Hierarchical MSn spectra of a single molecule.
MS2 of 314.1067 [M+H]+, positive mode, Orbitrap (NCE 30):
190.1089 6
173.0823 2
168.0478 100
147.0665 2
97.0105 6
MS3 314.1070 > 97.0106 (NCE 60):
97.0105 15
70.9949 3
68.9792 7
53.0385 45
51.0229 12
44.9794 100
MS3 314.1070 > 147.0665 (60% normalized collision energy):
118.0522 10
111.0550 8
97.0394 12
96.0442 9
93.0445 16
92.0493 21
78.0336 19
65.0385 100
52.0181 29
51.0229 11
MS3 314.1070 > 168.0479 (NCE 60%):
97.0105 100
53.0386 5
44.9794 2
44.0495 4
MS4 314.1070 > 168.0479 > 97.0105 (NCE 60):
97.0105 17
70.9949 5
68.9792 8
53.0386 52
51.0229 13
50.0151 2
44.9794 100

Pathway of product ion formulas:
C15H16N5OS+ -(C10H11N5O)-> C5H5S+
C15H16N5OS+ -(C8H9NOS)-> C7H7N4+
C15H16N5OS+ -(C7H6N4)-> C8H10NOS+ -(C3H5NO)-> C5H5S+
- Neutral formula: C15H15N5OS
- 2D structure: c1nccnc1-c1ccn(CCNC(=O)Cc2ccsc2)n1
